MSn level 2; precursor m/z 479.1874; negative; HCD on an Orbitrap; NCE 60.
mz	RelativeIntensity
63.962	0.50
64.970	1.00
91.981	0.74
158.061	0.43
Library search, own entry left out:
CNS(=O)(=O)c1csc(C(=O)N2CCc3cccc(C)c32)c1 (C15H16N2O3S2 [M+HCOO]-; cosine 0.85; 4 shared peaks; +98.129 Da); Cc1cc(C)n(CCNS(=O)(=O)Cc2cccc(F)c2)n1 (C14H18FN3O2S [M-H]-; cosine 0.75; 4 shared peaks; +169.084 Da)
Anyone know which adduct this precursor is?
[M-H]-
Best-fit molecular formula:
C24H28N6O3S
Exercise: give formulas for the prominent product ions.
91.981 CH2NO2S-; 64.970 HO2S-; 63.962 O2S-
What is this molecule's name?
Sulfatinib
Q: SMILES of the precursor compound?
Cc1cc2cc(Oc3ccnc(Nc4cccc(CS(=O)(=O)NCCN(C)C)c4)n3)ccc2[nH]1
